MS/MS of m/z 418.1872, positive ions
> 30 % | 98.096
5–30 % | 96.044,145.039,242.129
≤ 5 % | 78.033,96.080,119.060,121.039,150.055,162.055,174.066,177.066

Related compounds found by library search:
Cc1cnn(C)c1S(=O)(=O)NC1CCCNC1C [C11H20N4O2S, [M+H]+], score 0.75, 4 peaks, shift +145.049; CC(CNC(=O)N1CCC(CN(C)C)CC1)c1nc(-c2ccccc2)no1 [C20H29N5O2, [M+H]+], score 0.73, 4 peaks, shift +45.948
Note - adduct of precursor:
[M+H]+
Candidate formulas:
C23H23N5O3 (-0.4 ppm), C13H29F2N7O2S2 (+1.7 ppm), C17H28ClN5O5 (+4.9 ppm); 57 CHNOPSFCl formulas within 5 ppm
Anyone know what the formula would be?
C23H23N5O3
Main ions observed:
242.129 C14H16N3O+; 145.039 C8H5N2O+; 98.096 C6H12N+
Give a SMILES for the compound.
COc1ccc2c(=O)n(CC3CCN(c4cc(=O)n5ccccc5n4)CC3)cnc2c1
Instrument:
Orbitrap ID-X
Which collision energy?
60% (normalized)
